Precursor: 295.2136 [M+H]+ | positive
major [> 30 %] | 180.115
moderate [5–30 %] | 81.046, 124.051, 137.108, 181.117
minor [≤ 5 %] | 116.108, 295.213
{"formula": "C15H26N4O2", "precursor_ion": "C15H27N4O2+", "smiles": "CCC1COCCN1C(=O)NCc1nccn1CC(C)C", "name": "3-ethyl-N-{[1-(2-methylpropyl)-1H-imidazol-2-yl]methyl}morpholine-4-carboxamide", "instrument": "Bruker timsTOF Pro 2", "collision_energy": "stepped 20/40/60 eV", "ccs": "174.0"}
